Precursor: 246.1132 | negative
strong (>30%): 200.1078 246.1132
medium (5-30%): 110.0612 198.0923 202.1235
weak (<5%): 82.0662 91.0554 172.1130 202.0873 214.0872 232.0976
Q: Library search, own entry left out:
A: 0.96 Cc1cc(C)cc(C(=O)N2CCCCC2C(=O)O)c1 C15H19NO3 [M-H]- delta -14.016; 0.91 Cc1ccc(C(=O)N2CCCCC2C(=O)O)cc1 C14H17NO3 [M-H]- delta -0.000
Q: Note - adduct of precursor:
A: [M-H]-
Q: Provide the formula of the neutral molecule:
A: C14H17NO3
Q: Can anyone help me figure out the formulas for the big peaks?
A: 202.1235 C13H16NO-; 200.1078 C13H14NO-; 198.0923 C13H12NO-
Q: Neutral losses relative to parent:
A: CO2 (carbon dioxide) to 202.1235, CH2O2 (formic acid (or H2O + CO)) to 200.1078
Q: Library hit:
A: 1-(3-METHYLBENZOYL)PIPERIDINE-2-CARBOXYLIC ACID
Q: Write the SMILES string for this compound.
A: C1CCC(C(=O)O)N(C(=O)c2cccc(C)c2)C1
Q: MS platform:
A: Orbitrap ID-X
Q: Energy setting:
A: NCE 20%
